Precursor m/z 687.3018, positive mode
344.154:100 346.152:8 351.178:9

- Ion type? [2M+H]+
- Give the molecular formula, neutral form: C17H21N5OS
- Precursor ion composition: C34H43N10O2S2+
- Key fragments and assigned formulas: 344.154 C17H22N5OS+
- Compute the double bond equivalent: 10
- MS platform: Bruker timsTOF Pro 2
- Energy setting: 20 eV
- Collision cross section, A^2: 255.3
